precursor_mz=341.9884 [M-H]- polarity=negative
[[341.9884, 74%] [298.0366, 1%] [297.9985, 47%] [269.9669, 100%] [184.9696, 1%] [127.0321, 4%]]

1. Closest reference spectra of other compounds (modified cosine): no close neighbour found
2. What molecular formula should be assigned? C13H11Cl2N3O2S
3. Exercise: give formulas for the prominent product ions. 297.9985 C12H10Cl2N3S-, 269.9669 C10H6Cl2N3S-
4. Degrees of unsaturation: 9
5. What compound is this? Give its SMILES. O=C(O)C1CCCN1c1nnc(-c2cc(Cl)cc(Cl)c2)s1
6. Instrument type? Bruker timsTOF Pro 2
7. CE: 20 eV
8. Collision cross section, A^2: 181.0
